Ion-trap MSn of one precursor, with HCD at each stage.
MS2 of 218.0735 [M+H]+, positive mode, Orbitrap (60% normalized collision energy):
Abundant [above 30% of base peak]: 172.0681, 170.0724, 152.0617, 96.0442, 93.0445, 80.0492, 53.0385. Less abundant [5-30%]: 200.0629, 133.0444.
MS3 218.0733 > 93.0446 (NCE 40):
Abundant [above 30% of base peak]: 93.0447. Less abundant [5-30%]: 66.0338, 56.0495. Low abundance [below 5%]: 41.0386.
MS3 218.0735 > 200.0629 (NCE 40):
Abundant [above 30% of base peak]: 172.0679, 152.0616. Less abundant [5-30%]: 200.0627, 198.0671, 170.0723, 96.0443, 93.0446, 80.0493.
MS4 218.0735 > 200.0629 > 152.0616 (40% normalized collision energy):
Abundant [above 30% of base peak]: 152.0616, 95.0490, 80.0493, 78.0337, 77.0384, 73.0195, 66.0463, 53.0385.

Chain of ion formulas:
C8H10F2N3O2+ -(C3H5F2NO2)-> C5H5N2+
C8H10F2N3O2+ -(H2O)-> C8H8F2N3O+ -(CHFO)-> C7H7FN3+
Formula: C8H9F2N3O2
Smiles: C(=O)(O)C1CCc2nnc(C(F)F)n2C1
